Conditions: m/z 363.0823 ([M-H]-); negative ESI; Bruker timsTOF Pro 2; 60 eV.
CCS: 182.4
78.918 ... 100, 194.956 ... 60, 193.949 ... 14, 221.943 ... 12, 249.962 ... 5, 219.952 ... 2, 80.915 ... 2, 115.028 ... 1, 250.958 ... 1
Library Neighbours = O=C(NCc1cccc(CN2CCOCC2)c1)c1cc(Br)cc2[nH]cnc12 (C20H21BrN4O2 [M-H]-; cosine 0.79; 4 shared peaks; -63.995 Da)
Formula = C16H21BrN4O
Fragments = 249.962 C9H5BrN3O-, 221.943 C8H3BrN2O-, 194.956 C7H4BrN2-, 193.949 C7H3BrN2-, 78.918 Br-
Smiles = c12cc(Br)cnc1[nH]cc2C(=O)NCCN1CCCC(C)C1
Name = 5-bromo-N-[2-(3-methylpiperidin-1-yl)ethyl]-1H-pyrrolo[2,3-b]pyridine-3-carboxamide
